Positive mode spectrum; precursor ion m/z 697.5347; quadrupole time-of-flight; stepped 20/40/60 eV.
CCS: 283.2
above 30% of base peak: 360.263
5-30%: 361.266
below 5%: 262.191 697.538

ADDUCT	[2M+Na]+
FORMULA	C19H35N3O2
PRECURSOR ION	C38H70N6NaO4+
RDBE	4
GROUPS	amide; alcohol; tertiary amine; piperazine; pyrrolidine
SMILES	CC(C)N1CCN(C2CCN(C(=O)CC3(O)CCCCC3)C2)CC1
NAME	2-(1-hydroxycyclohexyl)-1-{3-[4-(propan-2-yl)piperazin-1-yl]pyrrolidin-1-yl}ethan-1-one
